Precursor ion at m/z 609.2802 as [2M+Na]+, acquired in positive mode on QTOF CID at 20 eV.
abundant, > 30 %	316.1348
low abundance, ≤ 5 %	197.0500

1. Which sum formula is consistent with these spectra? C16H23NO2S
2. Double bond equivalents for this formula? 6
3. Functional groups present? amide, benzene ring
4. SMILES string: Cc1ccc(C)c(CS(=O)CC(=O)NC2CCCC2)c1
